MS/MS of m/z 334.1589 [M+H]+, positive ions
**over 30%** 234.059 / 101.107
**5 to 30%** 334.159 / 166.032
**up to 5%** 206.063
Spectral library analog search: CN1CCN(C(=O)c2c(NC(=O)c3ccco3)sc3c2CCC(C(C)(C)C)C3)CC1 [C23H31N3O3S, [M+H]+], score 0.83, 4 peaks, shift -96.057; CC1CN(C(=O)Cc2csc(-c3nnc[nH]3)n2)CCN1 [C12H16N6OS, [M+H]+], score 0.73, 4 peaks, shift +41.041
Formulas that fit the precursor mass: C17H23N3O2S (+1.6 ppm), C14H24FN3O3S (-1.9 ppm), C16H25ClFNO3 (+2.8 ppm), C14H21F6NO (-3.3 ppm), C22H20FNO (-3.8 ppm); 23 CHNOPSFCl formulas within 5 ppm
Which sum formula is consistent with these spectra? C17H23N3O2S
Fragment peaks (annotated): 234.059 C12H12NO2S+, 166.032 C8H8NOS+, 101.107 C5H13N2+
Assigned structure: C1CN(Cc2c(NC(=O)c3ccco3)sc(C)c2C)CCN1C
Assigned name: N-{4,5-dimethyl-3-[(4-methylpiperazin-1-yl)methyl]thiophen-2-yl}furan-2-carboxamide
Which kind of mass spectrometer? Orbitrap ID-X
Collision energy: NCE 15
